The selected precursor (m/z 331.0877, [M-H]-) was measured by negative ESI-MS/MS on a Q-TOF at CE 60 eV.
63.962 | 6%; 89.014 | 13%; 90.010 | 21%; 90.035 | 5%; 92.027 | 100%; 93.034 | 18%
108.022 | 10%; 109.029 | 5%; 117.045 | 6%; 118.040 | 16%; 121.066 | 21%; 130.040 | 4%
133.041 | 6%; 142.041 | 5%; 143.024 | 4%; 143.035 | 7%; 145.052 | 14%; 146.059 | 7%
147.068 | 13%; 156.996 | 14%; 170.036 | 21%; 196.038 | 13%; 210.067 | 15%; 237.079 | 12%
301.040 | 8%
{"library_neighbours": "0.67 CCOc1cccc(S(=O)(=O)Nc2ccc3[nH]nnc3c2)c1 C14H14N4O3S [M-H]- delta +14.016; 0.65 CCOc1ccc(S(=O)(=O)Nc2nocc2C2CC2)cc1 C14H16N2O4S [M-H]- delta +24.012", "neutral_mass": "332.0943", "candidate_formulas": "C15H14ClFN6 (-0.8 ppm), C15H16N4O3S (+2.0 ppm), C11H15F2N6O2P (-3.7 ppm), C11H24O7S2 (-4.1 ppm), C8H16F3N6O3P (-7.2 ppm); 80 CHNOPSFCl formulas within 10 ppm", "formula": "C15H16N4O3S", "fragments": "156.996 C6H5O3S-, 147.068 C7H7N4-, 145.052 C7H5N4-, 121.066 C8H9O-, 118.040 C6H4N3-, 93.034 C6H5O-, 90.010 C4N3-, 89.014 C5HN2-", "groups": "nitrile, sulfonamide, benzene ring, pyrazole", "smiles": "CCOc1cccc(S(=O)(=O)Nc2[nH]nc(C3CC3)c2C#N)c1", "name": "N-(4-cyano-3-cyclopropyl-1H-pyrazol-5-yl)-3-ethoxybenzene-1-sulfonamide"}
